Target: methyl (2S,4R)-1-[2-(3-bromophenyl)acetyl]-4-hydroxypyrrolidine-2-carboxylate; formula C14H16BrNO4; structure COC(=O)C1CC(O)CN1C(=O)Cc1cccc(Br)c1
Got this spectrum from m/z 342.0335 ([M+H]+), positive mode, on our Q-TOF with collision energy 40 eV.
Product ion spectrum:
over 30% at m/z 86.0605 [C4H8NO+] 168.9654 [C7H6Br+].
5 to 30% at m/z 89.0392 [C7H5+] 146.0817 [C6H12NO3+].
up to 5% at m/z 128.0708 [C6H10NO2+].
Collision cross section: 169.1
